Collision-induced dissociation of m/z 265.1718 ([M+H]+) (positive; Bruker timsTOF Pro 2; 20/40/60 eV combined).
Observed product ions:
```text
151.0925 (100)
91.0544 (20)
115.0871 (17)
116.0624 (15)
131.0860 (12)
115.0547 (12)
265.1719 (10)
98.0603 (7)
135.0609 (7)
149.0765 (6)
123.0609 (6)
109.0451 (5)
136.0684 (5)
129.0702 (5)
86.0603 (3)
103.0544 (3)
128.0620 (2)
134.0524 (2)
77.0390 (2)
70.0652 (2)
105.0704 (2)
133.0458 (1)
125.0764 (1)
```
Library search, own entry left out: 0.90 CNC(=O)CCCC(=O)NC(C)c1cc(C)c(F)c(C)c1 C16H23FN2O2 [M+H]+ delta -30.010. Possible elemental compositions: C15H21FN2O (+2.8 ppm), C8H18F2N8 (+8.6 ppm), C10H24N4O2S (+9.6 ppm); 10 CHNOPSFCl formulas within 10 ppm. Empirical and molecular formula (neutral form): C15H21FN2O. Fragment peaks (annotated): 151.0925 C10H12F+; 115.0871 C5H11N2O+; 91.0544 C7H7+. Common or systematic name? N-[1-(4-fluoro-3,5-dimethylphenyl)ethyl]pyrrolidine-3-carboxamide. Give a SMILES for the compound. Cc1cc(C(C)NC(=O)C2CCNC2)cc(C)c1F.
